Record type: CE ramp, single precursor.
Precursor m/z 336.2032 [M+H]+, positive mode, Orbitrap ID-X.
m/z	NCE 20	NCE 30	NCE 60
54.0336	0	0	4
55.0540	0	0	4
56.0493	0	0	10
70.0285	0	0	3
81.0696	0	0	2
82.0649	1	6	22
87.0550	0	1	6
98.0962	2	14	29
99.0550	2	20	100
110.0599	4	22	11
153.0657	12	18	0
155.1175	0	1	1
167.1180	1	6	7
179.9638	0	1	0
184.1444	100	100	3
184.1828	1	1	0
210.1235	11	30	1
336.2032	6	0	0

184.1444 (C9H18N3O+) is most intense at low collision energy but is overtaken by 99.0550 (C4H7N2O+) at high collision energy.
Main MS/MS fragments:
210.1235 C10H16N3O2+; 184.1444 C9H18N3O+; 153.0657 C7H9N2O2+; 110.0599 C6H8NO+; 99.0550 C4H7N2O+; 98.0962 C6H12N+; 82.0649 C5H8N+
Chemical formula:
C16H25N5O3
What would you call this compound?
N-[(2-ethyl-1,3-oxazol-4-yl)methyl]-4-[(2-oxoimidazolidin-1-yl)methyl]piperidine-1-carboxamide
Resolved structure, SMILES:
C1CC(CN2CCNC2=O)CCN1C(=O)NCc1coc(CC)n1
